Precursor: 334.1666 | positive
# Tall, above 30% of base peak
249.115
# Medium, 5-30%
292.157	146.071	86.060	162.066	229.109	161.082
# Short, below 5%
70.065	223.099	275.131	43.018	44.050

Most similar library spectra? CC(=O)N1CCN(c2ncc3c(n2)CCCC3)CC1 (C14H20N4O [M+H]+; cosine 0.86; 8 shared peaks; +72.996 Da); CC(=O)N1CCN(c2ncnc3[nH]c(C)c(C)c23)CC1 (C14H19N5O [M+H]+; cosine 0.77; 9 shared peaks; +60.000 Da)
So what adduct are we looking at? [M+H]+
Molecular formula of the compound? C16H20FN5O2
What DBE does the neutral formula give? 9
What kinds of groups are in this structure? amide, pyridine, piperazine
Write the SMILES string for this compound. CC(=O)N1CCN(c2cc(-c3noc(C(C)(C)F)n3)ccn2)CC1
MS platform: Orbitrap ID-X
Collision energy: 45% (normalized)
